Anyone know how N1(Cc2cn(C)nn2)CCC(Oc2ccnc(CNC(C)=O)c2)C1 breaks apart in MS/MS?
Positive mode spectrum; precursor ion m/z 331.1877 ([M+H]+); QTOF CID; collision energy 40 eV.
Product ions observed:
mz:68.049 int:20
mz:70.065 int:23
mz:79.054 int:3
mz:82.065 int:16
mz:94.065 int:7
mz:95.061 int:8
mz:96.081 int:7
mz:106.065 int:8
mz:108.044 int:7
mz:109.076 int:3
mz:122.084 int:3
mz:125.071 int:12
mz:137.107 int:3
mz:149.071 int:4
mz:165.114 int:100
mz:167.082 int:4
